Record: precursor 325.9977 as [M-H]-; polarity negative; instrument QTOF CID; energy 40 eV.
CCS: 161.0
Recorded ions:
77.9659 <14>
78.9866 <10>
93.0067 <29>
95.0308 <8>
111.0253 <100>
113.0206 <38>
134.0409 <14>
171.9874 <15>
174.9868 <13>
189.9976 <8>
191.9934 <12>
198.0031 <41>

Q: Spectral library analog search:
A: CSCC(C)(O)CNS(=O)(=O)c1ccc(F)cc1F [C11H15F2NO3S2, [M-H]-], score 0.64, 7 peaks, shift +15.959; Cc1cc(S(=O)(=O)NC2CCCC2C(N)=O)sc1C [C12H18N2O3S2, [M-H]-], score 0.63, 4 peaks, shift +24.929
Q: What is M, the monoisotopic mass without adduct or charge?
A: 327.0047
Q: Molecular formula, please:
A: C10H11F2NO5S2
Q: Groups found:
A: sulfone, alcohol, sulfonamide, benzene ring, aryl fluoride
Q: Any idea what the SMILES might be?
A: O=S1(=O)CC(O)C(NS(=O)(=O)c2c(F)cccc2F)C1
